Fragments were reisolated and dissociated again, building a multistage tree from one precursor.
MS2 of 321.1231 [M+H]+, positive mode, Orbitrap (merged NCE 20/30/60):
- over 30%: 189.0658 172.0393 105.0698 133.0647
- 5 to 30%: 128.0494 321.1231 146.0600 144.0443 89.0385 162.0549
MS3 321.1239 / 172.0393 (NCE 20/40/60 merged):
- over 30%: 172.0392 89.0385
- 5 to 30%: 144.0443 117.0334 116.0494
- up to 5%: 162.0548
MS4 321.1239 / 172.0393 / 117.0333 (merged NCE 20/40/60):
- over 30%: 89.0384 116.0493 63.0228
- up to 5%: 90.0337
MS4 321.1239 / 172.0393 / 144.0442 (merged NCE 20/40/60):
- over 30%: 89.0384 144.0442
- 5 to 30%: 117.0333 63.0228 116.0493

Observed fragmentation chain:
C19H17N2O3+, minus C9H11NO gives C10H6NO2+, minus C2HNO gives C8H5O+
C19H17N2O3+, minus C9H11NO gives C10H6NO2+, minus CO gives C9H6NO+
Q: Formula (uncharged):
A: C19H16N2O3
Q: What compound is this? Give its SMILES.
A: CC1Oc2ccccc2C1NC(=O)c1c[nH]c(=O)c2ccccc12
